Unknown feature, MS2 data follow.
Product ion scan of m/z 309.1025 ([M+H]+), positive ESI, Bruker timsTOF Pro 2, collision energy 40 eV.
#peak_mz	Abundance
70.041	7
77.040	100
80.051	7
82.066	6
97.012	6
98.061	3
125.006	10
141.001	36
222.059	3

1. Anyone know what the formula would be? C13H16N4O3S
2. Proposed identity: 1-(benzenesulfonyl)-3-[(1H-1,2,3-triazol-1-yl)methyl]pyrrolidin-3-ol
3. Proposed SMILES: O=S(=O)(c1ccccc1)N1CCC(O)(Cn2ccnn2)C1
